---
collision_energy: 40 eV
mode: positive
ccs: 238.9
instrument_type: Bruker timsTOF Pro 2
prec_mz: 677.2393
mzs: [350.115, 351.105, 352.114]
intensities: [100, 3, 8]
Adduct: [2M+Na]+
Neutral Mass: 327.1253
Formula: C14H21N3O4S
